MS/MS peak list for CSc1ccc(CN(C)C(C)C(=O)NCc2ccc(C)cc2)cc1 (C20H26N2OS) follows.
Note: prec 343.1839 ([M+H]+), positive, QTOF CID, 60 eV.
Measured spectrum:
Moderate: 121.011 [C7H5S+], 78.047 [C6H6+]
Intense: 137.042 [C8H9S+], 122.019 [C7H6S+]
CCS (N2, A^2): 191.8
